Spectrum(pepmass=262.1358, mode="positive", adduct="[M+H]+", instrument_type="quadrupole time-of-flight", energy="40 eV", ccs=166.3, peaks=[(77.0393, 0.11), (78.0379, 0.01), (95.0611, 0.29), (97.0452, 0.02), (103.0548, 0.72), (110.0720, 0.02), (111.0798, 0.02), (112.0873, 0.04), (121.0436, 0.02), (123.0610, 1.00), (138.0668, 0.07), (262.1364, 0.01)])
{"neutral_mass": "261.1277", "precursor_ion": "C14H17FN3O+", "formula": "C14H16FN3O", "smiles": "Cc1n[nH]c(C)c1NC(=O)C(C)c1cccc(F)c1"}
